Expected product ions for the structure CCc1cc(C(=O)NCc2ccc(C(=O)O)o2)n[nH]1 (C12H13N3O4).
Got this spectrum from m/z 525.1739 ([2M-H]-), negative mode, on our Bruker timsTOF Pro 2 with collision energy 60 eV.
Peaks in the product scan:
Strong: 218.093 [C11H12N3O2-]; 138.067 [C6H8N3O-]; 96.046 [C5H6NO-]; 95.062 [C5H7N2-]
Medium: 120.057 [C6H6N3-]; 120.046
Weak: 200.083 [C11H10N3O-]; 190.100 [C10H12N3O-]; 175.087; 172.087 [C10H10N3-]; 148.052; 119.061; 94.029 [C5H4NO-]; 69.035 [C4H5O-]
CCS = 224.2
